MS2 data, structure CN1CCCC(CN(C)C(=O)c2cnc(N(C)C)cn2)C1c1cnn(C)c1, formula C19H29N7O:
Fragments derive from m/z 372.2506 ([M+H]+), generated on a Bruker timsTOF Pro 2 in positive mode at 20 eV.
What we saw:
strong (>30%): 192.1503 193.1163 372.2514
medium (5-30%): 110.0972 135.0923 150.0670 354.2411
weak (<5%): 149.1080 194.1120 329.2091 341.2095
